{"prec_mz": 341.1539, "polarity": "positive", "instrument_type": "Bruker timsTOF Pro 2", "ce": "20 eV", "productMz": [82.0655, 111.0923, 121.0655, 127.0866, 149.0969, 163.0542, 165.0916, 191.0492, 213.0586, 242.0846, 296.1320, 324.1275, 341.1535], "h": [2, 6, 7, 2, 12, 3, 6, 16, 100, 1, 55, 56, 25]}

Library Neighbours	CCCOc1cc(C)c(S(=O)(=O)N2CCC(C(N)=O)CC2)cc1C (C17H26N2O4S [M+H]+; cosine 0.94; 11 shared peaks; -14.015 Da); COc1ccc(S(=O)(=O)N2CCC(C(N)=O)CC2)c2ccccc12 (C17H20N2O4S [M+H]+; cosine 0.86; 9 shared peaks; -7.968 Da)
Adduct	[M+H]+
Formula	C16H24N2O4S
Fragments	324.1275 C16H22NO4S+; 296.1320 C15H22NO3S+; 213.0586 C10H13O3S+
Groups	amide; sulfonamide; benzene ring; piperidine
Smiles	CCOc1cc(C)c(S(=O)(=O)N2CCC(C(N)=O)CC2)cc1C
